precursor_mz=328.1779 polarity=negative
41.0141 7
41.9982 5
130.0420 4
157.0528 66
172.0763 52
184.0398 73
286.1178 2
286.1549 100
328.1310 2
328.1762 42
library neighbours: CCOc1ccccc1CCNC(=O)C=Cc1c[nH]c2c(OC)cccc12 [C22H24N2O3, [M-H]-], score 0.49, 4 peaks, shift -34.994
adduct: [M-H]-
formula: C17H23N5O2
diagnostic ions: 41.9982 = cyanate
smiles: COc1cc(NC(=O)C(N)CCCN=C(N)N)cc2ccccc12
name: H-Arg-4MbetaNA
instrument: Orbitrap ID-X
collision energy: NCE 20/30/60 merged
